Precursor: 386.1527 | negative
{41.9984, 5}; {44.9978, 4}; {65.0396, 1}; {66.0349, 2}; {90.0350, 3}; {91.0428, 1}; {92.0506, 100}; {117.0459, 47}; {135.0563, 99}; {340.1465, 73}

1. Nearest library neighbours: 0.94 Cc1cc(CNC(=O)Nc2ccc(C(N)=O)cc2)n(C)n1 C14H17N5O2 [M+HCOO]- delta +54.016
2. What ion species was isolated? [M+HCOO]-
3. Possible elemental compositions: C19H20FN3O2 (+1.6 ppm), C16H21F2N3O3 (-1.8 ppm), C12H28N3O4PS (+2.0 ppm); 24 CHNOPSFCl formulas within 5 ppm
4. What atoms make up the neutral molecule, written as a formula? C19H20FN3O2
5. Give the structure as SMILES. C(c1ccc(F)cc1)C1CCCN1C(=O)Nc1ccc(C(N)=O)cc1
6. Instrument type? Orbitrap ID-X, MSn scans merged into one pseudo-MS2
7. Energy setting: NCE 15/20/40/60 merged
